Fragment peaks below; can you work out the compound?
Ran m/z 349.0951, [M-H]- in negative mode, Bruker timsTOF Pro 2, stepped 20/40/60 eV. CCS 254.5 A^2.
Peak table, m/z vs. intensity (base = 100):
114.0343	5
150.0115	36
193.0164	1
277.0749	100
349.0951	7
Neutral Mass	350.1033
Precursor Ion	C17H18ClN2O4-
Fragments	277.0749 C14H14ClN2O2-; 150.0115 C8H5ClN-; 114.0343 C8H4N-
Formula	C17H19ClN2O4
Rdbe	9
Groups	carboxylic acid, amide, benzene ring, indole, aryl chloride
Smiles	O=C(O)CCN(CC1CCCO1)C(=O)c1cc2ccc(Cl)cc2[nH]1
